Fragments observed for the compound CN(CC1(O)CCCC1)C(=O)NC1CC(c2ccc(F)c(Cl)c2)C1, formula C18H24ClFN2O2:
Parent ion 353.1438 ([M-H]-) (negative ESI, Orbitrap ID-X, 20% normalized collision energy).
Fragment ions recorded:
41.998 (38), 113.072 (20), 128.108 (78), 197.129 (10), 269.086 (13), 353.144 (100)
